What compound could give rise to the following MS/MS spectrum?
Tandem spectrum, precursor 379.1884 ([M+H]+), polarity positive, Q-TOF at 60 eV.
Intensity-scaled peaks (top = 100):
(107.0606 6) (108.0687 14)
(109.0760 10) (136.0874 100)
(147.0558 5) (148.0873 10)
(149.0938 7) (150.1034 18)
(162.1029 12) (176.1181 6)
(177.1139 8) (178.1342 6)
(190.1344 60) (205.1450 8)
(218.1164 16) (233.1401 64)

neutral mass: 378.1804
precursor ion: C20H23N6O2+
formula: C20H22N6O2
smiles: CCc1cc(N2CCC(NC(=O)c3cc(-c4cccnc4)on3)CC2)ncn1
